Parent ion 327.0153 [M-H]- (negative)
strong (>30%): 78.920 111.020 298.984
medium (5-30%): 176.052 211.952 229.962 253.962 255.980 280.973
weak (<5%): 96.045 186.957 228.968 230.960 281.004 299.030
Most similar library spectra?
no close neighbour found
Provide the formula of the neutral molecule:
C13H14BrFN2O2
What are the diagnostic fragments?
78.920 = bromide
What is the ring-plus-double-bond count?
7
Annotation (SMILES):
Cc1c(Br)cc(F)cc1C(=O)NC1(C(N)=O)CCC1
Which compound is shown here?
3-bromo-N-(1-carbamoylcyclobutyl)-5-fluoro-2-methylbenzamide
Instrument:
Bruker timsTOF Pro 2
Collision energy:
40 eV
CCS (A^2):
163.5
